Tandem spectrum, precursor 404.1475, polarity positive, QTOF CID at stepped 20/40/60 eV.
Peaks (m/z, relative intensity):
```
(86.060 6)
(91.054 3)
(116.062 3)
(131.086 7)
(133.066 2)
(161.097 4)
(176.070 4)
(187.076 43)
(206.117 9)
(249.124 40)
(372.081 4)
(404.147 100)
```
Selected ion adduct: [M+Na]+. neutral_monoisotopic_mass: 381.1576. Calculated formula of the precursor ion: C22H23NNaO5+. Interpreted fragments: 187.076 C12H11O2+; 176.070 C10H10NO2+; 131.086 C10H11+. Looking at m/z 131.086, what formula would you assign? C10H11+. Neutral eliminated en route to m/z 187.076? C10H12NNaO3. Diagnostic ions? 91.054 = benzyl/tropylium. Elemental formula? C22H23NO5. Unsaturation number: 12. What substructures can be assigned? carboxylic acid, amide, benzene ring, furan. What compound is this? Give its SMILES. c12oc(C(=O)NCCc3ccc(OCC(=O)O)cc3)c(C)c1c(C)ccc2C.
